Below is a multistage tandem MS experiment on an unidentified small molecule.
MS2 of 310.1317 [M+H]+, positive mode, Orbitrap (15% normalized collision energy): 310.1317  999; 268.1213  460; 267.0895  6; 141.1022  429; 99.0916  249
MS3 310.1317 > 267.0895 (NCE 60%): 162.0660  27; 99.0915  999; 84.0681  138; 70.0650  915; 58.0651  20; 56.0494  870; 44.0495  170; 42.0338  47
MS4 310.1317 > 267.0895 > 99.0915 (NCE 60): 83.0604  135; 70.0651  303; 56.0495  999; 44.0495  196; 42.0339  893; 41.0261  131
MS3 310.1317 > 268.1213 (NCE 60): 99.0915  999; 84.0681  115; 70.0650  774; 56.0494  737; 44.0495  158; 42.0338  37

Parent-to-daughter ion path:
C15H21ClN3O2+ -(C2H5N)-> C13H16ClN2O2+ -(C8H5ClO2)-> C5H11N2+
C15H21ClN3O2+ -(C2H2O)-> C13H19ClN3O+
{"formula": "C15H20ClN3O2", "smiles": "C1CN(CC(=O)Nc2cc(Cl)ccc2C)CCN1C(C)=O"}
